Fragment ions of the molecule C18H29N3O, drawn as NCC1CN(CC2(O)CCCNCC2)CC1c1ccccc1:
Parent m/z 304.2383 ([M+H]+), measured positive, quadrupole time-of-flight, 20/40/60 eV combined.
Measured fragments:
81.0716  8% C6H9+
82.0657  11% C5H8N+
100.0752  14% C5H10NO+
110.0977  28% C7H12N+
112.1125  22% C7H14N+
128.1077  85% C7H14NO+
304.2375  100% C18H30N3O+
CCS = 175.4
